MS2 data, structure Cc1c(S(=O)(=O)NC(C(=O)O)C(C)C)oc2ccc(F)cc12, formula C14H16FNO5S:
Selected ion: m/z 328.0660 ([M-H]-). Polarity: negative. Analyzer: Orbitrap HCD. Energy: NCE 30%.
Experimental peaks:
mz_values = { 63.9620,64.9698,121.0455,149.0403,165.0352,193.0301,213.0023,228.0131,328.0660 };
intensity_values = { 6,4,4,100,5,5,34,93,9 };
label = ["O2S-","HO2S-","C8H6F-","C9H6FO-","","","C9H6FO3S-","C9H7FNO3S-","C14H15FNO5S-"]
